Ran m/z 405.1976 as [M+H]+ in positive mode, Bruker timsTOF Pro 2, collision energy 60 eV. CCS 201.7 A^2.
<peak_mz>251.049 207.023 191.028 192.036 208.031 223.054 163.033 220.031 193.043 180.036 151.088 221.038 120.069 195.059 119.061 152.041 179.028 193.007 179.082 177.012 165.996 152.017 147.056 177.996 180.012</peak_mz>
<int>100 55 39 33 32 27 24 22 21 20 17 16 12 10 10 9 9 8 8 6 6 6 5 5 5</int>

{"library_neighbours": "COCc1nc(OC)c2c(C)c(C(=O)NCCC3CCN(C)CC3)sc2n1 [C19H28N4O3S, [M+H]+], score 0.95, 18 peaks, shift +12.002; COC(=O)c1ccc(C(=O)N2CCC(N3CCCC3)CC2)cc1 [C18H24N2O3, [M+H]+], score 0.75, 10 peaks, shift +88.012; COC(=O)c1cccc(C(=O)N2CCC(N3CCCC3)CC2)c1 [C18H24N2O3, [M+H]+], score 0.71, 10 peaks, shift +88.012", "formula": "C20H28N4O3S", "fragments": "221.038 C10H9N2O2S+, 193.043 C9H9N2OS+, 192.036 C9H8N2OS+, 191.028 C9H7N2OS+, 180.036 C8H8N2OS+, 163.033 C8H7N2S+, 151.088 C8H11N2O+, 120.069 C7H8N2+", "smiles": "COCc1nc(OC)c2c(C)c(C(=O)N3CCC4(CCCN4C)CC3)sc2n1"}
